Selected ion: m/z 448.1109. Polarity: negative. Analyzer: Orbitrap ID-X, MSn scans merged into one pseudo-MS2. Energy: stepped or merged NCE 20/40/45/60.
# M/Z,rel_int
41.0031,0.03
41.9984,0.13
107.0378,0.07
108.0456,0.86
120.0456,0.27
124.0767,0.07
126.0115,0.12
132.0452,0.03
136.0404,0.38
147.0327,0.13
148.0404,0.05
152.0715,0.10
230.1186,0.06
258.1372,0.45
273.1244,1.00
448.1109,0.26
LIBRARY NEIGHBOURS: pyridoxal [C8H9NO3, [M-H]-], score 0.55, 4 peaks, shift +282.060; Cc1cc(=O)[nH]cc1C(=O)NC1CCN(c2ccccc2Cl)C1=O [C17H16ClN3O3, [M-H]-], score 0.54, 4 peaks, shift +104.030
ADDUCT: [M-H]-
NEUTRAL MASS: 449.1176
CANDIDATE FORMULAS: C14H15F4N9O4 (-0.3 ppm), C21H24ClN3O4S (+1.3 ppm), C24H21Cl2N5 (+1.7 ppm); 140 CHNOPSFCl formulas within 5 ppm
FORMULA: C21H24ClN3O4S
PRECURSOR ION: C21H23ClN3O4S-
GROUPS: amide; lactam; aniline nitrogen; sulfonamide; benzene ring; aryl chloride
SMILES: CCC1CC(C(=O)Nc2ccc(C)c(S(=O)(=O)Nc3ccc(Cl)cc3)c2)CC(=O)N1
